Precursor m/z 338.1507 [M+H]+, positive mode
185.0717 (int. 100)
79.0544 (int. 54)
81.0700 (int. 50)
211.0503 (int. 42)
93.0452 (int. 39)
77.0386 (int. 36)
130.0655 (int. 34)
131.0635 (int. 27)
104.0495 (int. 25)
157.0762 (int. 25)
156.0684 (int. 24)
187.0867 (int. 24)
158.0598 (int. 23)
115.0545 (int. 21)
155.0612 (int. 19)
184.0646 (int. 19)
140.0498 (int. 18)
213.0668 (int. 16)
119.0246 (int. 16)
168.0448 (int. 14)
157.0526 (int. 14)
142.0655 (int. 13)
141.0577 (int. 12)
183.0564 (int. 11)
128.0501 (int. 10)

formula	C19H19N3O3
diagnostic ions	77.0386 = phenyl
smiles	C1(C(=O)Nc2ccc(Oc3cccc(C(N)=O)c3)nc2)CC1C1CC1
instrument	Bruker timsTOF Pro 2
collision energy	60 eV
ccs	194.8
